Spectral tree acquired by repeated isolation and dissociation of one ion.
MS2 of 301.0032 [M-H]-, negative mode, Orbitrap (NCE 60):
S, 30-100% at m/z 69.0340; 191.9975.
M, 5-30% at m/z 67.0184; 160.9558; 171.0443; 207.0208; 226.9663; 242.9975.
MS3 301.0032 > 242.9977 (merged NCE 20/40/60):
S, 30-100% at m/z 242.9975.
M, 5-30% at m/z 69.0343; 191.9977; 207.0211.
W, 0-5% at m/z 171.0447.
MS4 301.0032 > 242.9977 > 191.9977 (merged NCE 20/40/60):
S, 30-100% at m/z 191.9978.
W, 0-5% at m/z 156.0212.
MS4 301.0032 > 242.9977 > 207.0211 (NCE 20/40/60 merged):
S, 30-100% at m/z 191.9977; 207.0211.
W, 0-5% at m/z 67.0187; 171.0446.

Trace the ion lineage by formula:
C13H11Cl2O4- -(C2H2O2)-> C11H9Cl2O2- -(CH4Cl)-> C10H5ClO2-
C13H11Cl2O4- -(C2H2O2)-> C11H9Cl2O2- -(ClH)-> C11H8ClO2-
So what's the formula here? C13H12Cl2O4
Identify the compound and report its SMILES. C=C(CC)C(=O)c1ccc(OCC(=O)O)c(Cl)c1Cl
Name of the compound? Ethacrynic acid
